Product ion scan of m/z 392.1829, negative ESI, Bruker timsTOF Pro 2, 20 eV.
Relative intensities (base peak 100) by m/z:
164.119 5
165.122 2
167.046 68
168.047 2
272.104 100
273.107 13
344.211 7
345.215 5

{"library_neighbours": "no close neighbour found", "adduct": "[M+HCOO]-", "candidate_formulas": "C18H25N3O4 (+0.5 ppm), C16H24F3N3O2 (+7.6 ppm), C14H21N9O2 (+8.3 ppm), C21H27ClFN (+8.9 ppm); 35 CHNOPSFCl formulas within 10 ppm", "formula": "C18H25N3O4", "fragments": "272.104 C14H14N3O3-; 167.046 C7H7N2O3-", "rdbe": "8", "smiles": "O=C1CC(C(=O)NCCNC(=O)OC(C)(C)C)CN1c1ccccc1", "name": "tert-butyl N-{2-[(5-oxo-1-phenylpyrrolidin-3-yl)formamido]ethyl}carbamate"}
